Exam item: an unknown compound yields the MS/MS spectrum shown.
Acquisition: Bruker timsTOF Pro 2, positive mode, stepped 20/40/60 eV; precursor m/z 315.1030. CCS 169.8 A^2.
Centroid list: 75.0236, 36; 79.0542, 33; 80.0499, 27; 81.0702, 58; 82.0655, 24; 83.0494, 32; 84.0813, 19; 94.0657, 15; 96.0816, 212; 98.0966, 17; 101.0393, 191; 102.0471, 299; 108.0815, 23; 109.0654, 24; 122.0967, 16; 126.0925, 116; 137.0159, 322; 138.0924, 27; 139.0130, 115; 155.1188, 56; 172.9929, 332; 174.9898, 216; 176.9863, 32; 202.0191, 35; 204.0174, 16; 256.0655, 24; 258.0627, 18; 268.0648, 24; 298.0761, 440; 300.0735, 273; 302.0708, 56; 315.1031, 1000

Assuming [M+H]+, what neutral mass results? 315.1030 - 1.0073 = 314.0957 Da.
Accurate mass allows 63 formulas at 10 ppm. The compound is C15H20Cl2N2O (+1.4 ppm, 6 rings plus double bonds).
Top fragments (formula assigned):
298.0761 C15H18Cl2NO+, loss of ammonia (H3N)
172.9929 C8H7Cl2+, loss of C7H14N2O
137.0159 C8H6Cl+, loss of C7H15ClN2O
126.0925 C7H12NO+, loss of C8H9Cl2N
102.0471 C8H6+, loss of C7H15Cl2N2O
101.0393 C8H5+, loss of C7H16Cl2N2O
96.0816 C6H10N+, loss of C9H11Cl2NO
Fragments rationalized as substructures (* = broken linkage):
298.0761 *C(=O)CC1CCCN(CCc2cc(Cl)cc(Cl)c2)C1
172.9929 *CCc1cc(Cl)cc(Cl)c1
Result: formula C15H20Cl2N2O, SMILES NC(=O)CC1CCCN(CCc2cc(Cl)cc(Cl)c2)C1
